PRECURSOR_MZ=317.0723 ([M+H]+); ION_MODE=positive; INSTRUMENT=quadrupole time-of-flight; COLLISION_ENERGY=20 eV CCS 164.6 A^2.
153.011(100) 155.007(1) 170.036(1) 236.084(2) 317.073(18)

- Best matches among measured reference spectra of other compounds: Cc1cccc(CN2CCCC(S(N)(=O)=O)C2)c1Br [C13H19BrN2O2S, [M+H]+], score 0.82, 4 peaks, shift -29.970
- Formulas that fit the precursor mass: C13H17ClN2O3S (+0.6 ppm), C14H12F4N2S (-2.2 ppm), C8H18Cl2N6OS (+3.3 ppm), C19H12N2OS (-6.4 ppm); 75 CHNOPSFCl formulas within 10 ppm
- Molecular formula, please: C13H17ClN2O3S
- Write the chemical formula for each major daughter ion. 153.011 C8H6ClO+
- Which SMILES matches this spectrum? Cc1ccc(C(=O)N2CCCC(S(N)(=O)=O)C2)c(Cl)c1
